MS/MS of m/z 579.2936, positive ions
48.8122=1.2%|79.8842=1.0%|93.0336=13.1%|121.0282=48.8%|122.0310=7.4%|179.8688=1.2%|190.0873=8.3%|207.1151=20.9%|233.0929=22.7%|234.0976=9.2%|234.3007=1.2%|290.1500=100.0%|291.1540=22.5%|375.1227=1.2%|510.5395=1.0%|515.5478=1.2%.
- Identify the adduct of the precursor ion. [2M+H]+
- Monoisotopic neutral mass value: 289.1426
- Which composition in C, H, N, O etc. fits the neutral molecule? C15H19N3O3
- What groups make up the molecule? amide, phenol, urea, benzene ring, piperazine
- Connectivity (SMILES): O=C(NC1CC1)N1CCN(C(=O)c2cccc(O)c2)CC1
- Which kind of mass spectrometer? Bruker timsTOF Pro 2
- CE: 20/40/60 eV combined
- Collision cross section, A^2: 223.6
